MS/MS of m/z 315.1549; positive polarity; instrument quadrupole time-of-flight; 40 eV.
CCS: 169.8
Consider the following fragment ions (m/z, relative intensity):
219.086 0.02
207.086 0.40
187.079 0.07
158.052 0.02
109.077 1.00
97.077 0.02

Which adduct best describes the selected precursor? [M+H]+
How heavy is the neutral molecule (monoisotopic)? 314.1467
Identify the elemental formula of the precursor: C13H18F3N6+
Write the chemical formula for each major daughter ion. 207.086 C7H10F3N4+; 187.079 C7H9F2N4+; 109.077 C6H9N2+
What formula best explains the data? C13H17F3N6
What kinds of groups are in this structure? aniline nitrogen; imidazole; pyrimidine; trifluoromethyl
Please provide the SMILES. Cc1nc(CNc2nc(N(C)C)cc(C(F)(F)F)n2)[nH]c1C
